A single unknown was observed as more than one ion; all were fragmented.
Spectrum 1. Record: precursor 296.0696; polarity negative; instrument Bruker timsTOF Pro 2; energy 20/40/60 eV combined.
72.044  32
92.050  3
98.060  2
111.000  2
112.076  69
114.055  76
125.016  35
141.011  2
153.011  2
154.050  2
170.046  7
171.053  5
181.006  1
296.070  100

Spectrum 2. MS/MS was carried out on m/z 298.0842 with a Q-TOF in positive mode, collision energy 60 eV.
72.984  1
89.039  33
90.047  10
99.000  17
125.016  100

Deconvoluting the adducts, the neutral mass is 297.0769 from 296.0696 as [M-H]-, 297.0769 from 298.0842 as [M+H]+.
{"formula": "C14H16ClNO4", "fragments": "from the [M-H]- precursor, 170.046 C7H8NO4-, 125.016 C7H6Cl-, 114.055 C5H8NO2-, 112.076 C6H10NO-, 72.044 C3H6NO-", "smiles": "O=C(O)CN(C(=O)COCc1ccccc1Cl)C1CC1", "name": "2-{2-[(2-chlorophenyl)methoxy]-N-cyclopropylacetamido}acetic acid"}
